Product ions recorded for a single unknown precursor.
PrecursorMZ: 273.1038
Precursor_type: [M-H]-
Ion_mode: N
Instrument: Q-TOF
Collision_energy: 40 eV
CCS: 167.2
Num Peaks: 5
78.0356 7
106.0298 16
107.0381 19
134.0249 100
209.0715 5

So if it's [M-H]-, the molecule itself is 273.1038 + 1.0073 = 274.1111 Da.
25 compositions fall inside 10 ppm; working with C15H15FN2O2 (-2.5 ppm; RDBE 9).
Peak-by-peak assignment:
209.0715 C13H9N2O-, loss of C2H5FO
134.0249 C7H4NO2-, loss of C8H10FN
107.0381 C6H5NO-, loss of C9H9FNO
106.0298 C6H4NO-, loss of C9H10FNO
Explained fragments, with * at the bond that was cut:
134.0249 *Oc1ccc(NC(*)=O)cc1
107.0381 *Nc1ccc(O*)cc1
106.0298 *Nc1ccc(O*)cc1
Identified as 2-[(2-fluorophenyl)amino]-N-(4-methoxyphenyl)acetamide (C15H15FN2O2); SMILES: COc1ccc(NC(=O)CNc2ccccc2F)cc1
